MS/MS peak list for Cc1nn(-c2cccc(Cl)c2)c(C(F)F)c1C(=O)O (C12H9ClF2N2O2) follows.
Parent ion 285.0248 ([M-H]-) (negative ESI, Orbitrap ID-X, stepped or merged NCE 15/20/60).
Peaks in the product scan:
50.0031 63
180.0015 10
221.0281 64
241.0343 100
285.0242 21
